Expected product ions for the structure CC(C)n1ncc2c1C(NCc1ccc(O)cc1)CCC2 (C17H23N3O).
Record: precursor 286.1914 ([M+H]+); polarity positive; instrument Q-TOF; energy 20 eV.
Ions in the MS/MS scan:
286.1914|100 (C17H24N3O+)
121.0765|67 (C7H9N2+)
138.1028|19 (C7H12N3+)
107.0493|15 (C7H7O+)
244.1445|11 (C14H18N3O+)
180.1499|10 (C10H18N3+)
163.1234|5 (C10H15N2+)
CCS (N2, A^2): 167.1
